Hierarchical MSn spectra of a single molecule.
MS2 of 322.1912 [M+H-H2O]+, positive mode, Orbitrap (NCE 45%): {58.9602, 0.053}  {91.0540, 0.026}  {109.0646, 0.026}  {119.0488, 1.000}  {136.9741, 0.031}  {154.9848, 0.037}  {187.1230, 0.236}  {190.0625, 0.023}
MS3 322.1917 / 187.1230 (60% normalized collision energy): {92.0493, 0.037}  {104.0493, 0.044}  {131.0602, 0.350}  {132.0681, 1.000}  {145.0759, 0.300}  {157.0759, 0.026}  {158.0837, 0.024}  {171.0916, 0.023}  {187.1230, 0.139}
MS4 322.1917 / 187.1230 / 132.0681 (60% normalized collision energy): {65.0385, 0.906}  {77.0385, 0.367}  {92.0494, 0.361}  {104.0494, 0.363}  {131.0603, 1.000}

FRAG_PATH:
C20H24N3O+, minus C8H9NO gives C12H15N2+, minus C4H7 gives C8H8N2+
1. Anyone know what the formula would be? C20H25N3O2
2. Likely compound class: Benzenoids > Benzene and substituted derivatives > Anilides
3. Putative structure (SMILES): c1ccc(NC(=O)CCCCCNC(=O)c2ccc(C)cc2)c(N)c1
